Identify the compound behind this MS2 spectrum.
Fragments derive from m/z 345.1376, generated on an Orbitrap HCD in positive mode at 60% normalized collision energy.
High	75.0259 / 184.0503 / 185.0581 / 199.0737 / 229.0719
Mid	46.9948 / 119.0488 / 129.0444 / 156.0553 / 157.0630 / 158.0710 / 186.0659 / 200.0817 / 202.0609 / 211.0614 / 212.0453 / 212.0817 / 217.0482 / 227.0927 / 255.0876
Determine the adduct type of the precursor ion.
[M+H]+
Computed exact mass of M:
344.1307
MS2 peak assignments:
229.0719 C11H9N4O2+; 227.0927 C12H11N4O+; 199.0737 C11H9N3O+; 185.0581 C10H7N3O+; 184.0503 C10H6N3O+; 158.0710 C9H8N3+; 75.0259 C3H7S+; 46.9948 CH3S+
m/z 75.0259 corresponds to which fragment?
C3H7S+
If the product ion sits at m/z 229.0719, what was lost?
C6H12S
Formula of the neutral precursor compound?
C17H20N4O2S
What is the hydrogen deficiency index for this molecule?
10
Substructures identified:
amide, thioether, pyridine, furan, pyrazole
Give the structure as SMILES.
CSCCNC(=O)c1cc(-c2ccco2)nc2c1cnn2C(C)C
